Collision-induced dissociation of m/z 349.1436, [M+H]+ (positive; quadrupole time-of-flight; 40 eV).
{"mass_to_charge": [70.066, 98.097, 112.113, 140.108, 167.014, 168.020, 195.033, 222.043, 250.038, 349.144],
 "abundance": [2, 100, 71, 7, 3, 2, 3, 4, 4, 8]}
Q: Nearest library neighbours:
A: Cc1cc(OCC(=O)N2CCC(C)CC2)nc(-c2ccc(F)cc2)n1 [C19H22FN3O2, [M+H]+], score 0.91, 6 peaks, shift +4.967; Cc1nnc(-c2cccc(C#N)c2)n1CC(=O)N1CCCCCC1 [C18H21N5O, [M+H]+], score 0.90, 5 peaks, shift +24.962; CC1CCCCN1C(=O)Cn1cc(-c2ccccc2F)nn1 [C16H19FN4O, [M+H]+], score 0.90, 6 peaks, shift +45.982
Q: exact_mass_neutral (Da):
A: 348.1353
Q: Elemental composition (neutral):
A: C17H21ClN4O2
Q: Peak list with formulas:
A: 140.108 C8H14NO+; 112.113 C7H14N+; 98.097 C6H12N+
Q: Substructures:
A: amide, methoxy, benzene ring, piperidine, aryl chloride
Q: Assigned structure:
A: c1cc(OC)cc(Cl)c1-c1cn(CC(=O)N2CCC(C)CC2)nn1
Q: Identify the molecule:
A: 2-[4-(2-chloro-4-methoxyphenyl)-1H-1,2,3-triazol-1-yl]-1-(4-methylpiperidin-1-yl)ethan-1-one
